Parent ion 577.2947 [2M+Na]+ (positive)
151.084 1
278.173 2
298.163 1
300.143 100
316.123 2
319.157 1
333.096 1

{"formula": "C13H19N5O2", "fragments": "300.143 C13H19N5NaO2+", "name": "3-tert-butyl-N-[1-(5-methyl-1,2,4-oxadiazol-3-yl)ethyl]-1H-pyrazole-4-carboxamide", "smiles": "Cc1nc(C(C)NC(=O)c2c[nH]nc2C(C)(C)C)no1", "instrument": "Bruker timsTOF Pro 2", "collision_energy": "stepped 20/40/60 eV", "ccs": "240.2"}
